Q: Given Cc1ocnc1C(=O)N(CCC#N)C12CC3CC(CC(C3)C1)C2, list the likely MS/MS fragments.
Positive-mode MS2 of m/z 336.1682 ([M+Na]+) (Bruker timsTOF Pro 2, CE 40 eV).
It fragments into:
[336.167,78](C18H23N3NaO2+) [202.059,12](C8H9N3NaO2+) [200.043,7](C8H7N3NaO2+) [161.033,56](C6H6N2NaO2+) [135.117,100](C10H15+) [107.085,11](C8H11+) [93.070,15](C7H9+) [79.054,4](C6H7+)
